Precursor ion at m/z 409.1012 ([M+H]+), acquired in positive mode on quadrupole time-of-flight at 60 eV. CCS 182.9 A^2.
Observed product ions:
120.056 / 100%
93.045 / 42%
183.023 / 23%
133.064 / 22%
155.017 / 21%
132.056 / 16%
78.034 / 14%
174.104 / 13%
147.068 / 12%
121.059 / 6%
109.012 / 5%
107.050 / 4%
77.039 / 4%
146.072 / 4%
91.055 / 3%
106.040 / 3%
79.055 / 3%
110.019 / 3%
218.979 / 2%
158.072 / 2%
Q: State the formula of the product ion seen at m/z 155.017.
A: C7H7O2S+
Q: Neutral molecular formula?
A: C17H20N4O4S2
Q: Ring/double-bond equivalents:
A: 10
Q: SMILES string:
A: CCCC(NS(=O)(=O)c1ccc(S(C)(=O)=O)cc1)c1nnc2ccccn12
